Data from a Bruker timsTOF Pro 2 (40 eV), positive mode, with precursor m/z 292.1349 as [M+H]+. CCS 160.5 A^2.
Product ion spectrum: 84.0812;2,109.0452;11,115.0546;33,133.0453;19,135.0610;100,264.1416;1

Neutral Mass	291.1271
Formula	C16H18FNO3
Fragments	135.0610 C9H8F+, 133.0453 C9H6F+, 115.0546 C9H7+
Diagnostic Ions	109.0452 = fluorobenzyl, 84.0812 = tetrahydropyridinium (piperidine type)
Smiles	c1ccc(C2(C(=O)N3CCCC(C(=O)O)C3)CC2)c(F)c1
Name	1-[1-(2-fluorophenyl)cyclopropanecarbonyl]piperidine-3-carboxylic acid
